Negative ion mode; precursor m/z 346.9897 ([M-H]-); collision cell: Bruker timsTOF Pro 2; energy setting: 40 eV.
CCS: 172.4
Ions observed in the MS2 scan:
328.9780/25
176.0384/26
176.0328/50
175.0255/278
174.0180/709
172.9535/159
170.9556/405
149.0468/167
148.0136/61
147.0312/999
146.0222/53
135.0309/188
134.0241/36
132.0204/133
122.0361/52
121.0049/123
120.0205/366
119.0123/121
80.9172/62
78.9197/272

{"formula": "C12H9BrN6O2", "name": "N-(5-bromopyridin-2-yl)-2-{4-oxo-1H,2H,4H-pyrazolo[3,4-d]pyrimidin-1-yl}acetamide", "smiles": "O=C(Cn1[nH]cc2c(=O)ncnc1-2)Nc1ccc(Br)cn1"}
